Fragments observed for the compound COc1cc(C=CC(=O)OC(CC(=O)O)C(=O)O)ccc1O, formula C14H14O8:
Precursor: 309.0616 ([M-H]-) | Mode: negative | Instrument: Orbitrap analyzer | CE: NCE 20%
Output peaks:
71.0135 / 8 C3H3O2-
115.0035 / 7 C4H3O4-
133.0141 / 22 C4H5O5-
134.0372 / 5 C8H6O2-
149.0606 / 3 C9H9O2-
193.0502 / 100 C10H9O4-
